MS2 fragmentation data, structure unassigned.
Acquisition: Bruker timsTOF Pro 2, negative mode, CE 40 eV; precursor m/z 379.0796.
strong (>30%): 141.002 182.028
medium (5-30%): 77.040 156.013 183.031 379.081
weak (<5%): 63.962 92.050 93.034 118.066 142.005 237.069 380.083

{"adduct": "[M-H]-", "precursor_ion": "C17H19N2O4S2-", "fragments": "182.028 C8H8NO2S-; 156.013 C6H6NO2S-; 141.002 C6H5O2S-; 77.040 C6H5-", "formula": "C17H20N2O4S2", "groups": "sulfonamide, benzene ring, piperidine", "smiles": "O=S(=O)(NC1CCN(S(=O)(=O)c2ccccc2)CC1)c1ccccc1"}
